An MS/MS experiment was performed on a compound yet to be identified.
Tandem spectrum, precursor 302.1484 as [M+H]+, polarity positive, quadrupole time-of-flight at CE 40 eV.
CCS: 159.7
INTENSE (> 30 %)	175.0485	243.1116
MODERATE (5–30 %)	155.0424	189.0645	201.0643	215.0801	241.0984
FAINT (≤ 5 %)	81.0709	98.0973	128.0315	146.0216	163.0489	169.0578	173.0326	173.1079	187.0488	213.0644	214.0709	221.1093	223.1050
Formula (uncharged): C14H18F3N3O
Proposed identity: N-({1-[6-(trifluoromethyl)pyridin-2-yl]piperidin-4-yl}methyl)acetamide
Deduced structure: CC(=O)NCC1CCN(c2cccc(C(F)(F)F)n2)CC1
